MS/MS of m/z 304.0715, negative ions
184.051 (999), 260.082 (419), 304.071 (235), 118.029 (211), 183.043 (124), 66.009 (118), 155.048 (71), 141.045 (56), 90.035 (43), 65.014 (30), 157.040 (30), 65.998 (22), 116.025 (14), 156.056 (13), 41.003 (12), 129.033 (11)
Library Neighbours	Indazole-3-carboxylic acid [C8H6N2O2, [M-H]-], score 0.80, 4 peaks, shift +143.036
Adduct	[M-H]-
Neutral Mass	305.0800
Candidate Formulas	C9H15N5O5S (-2.0 ppm), C17H11N3O3 (-4.1 ppm), C13H7N9O (+4.7 ppm); 30 CHNOPSFCl formulas within 5 ppm
Formula	C17H11N3O3
Neutral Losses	CO2 (carbon dioxide) to 260.082
Smiles	O=C(O)c1cccc(Nc2ncnc3c2oc2ccccc23)c1
Instrument	Orbitrap ID-X, MSn scans merged into one pseudo-MS2
Collision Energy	merged NCE 20/40/45/60
